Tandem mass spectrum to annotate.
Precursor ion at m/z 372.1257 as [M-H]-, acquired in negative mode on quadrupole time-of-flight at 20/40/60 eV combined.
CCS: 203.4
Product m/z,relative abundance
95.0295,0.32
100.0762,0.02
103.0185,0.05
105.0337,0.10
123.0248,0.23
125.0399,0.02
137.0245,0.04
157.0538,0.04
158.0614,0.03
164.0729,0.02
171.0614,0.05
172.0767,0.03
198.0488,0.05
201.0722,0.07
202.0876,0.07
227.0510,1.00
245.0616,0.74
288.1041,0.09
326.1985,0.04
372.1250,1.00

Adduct [M-H]- -> M = 372.1257 + 1.0073 = 373.1330 Da
formula_candidates=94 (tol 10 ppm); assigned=C20H20FNO5; error=+1.1 ppm; rdbe=11
The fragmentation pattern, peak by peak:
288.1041 C16H15FNO3-, loss of C4H4O2
227.0510 C14H8FO2-, loss of C6H11NO3
202.0876 C12H12NO2-, loss of C8H7FO3
201.0722 C13H10FO-, loss of C7H9NO4
123.0248 C7H4FO-, loss of C13H15NO4
105.0337 C7H5O-, loss of C13H14FNO4
95.0295 C6H4F-, loss of C14H15NO5
Formula C20H20FNO5 - structure O=C(O)CC1CN(C(=O)c2ccccc2OCc2ccc(F)cc2)CCO1.
